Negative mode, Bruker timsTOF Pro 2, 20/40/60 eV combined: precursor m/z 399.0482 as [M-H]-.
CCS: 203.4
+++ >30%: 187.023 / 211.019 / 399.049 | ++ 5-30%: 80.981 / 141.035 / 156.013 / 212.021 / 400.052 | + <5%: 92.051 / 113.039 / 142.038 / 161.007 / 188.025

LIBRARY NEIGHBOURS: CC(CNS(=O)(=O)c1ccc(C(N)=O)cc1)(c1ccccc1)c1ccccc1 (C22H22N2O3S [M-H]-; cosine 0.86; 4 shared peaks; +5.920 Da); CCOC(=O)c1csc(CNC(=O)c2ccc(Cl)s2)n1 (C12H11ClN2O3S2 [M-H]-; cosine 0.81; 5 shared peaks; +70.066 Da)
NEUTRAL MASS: 400.0551
CANDIDATE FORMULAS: C19H16N2O4S2 (+0.8 ppm), C24H13FO3S (-3.7 ppm), C13H18FO11P (-4.0 ppm); 253 CHNOPSFCl formulas within 10 ppm
FORMULA: C19H16N2O4S2
FRAGMENTS: 187.023 C11H7OS-, 156.013 C6H6NO2S-, 80.981 C4HS-
SMILES: NS(=O)(=O)c1ccc(CNC(=O)c2cc3c(s2)-c2ccccc2OC3)cc1
NAME: N-[(4-sulfamoylphenyl)methyl]-4H-thieno[3,2-c]chromene-2-carboxamide
